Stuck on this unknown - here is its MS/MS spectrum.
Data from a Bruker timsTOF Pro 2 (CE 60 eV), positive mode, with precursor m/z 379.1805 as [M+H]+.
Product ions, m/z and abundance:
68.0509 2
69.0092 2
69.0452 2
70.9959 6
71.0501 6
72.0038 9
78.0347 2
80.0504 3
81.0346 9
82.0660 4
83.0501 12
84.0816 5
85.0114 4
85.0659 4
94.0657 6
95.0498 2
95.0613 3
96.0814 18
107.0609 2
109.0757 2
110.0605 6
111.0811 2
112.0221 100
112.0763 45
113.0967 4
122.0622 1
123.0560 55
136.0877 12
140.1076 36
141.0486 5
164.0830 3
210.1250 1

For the [M+H]+ case the neutral comes to 379.1805 - 1.0073 = 378.1732 Da.
Of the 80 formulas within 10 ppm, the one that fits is C18H26N4O3S (+1.8 ppm, RDBE 8).
Peak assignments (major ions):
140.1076 C8H14NO+, loss of C10H13N3O2S
123.0560 C6H7N2O+, loss of C12H20N2O2S
112.0221 C5H6NS+, loss of C13H21N3O3
96.0814 C6H10N+, loss of C12H17N3O3S
83.0501 C5H7O+, loss of C13H20N4O2S
Bond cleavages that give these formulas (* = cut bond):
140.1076 *CN1CCC(*)(OCC)CC1
112.0221 *Cc1nc(C)cs1
The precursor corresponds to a C18H26N4O3S species with structure CCOC1(c2nc(C3CCCO3)no2)CCN(Cc2nc(C)cs2)CC1.
